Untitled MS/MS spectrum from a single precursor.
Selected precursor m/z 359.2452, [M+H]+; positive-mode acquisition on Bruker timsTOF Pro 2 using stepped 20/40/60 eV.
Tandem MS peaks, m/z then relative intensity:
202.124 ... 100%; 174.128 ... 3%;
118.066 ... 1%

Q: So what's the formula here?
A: C20H30N4O2
Q: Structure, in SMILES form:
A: CNC(=O)NC1CCN(C(=O)c2ccc(N3CCCCCC3)cc2)CC1
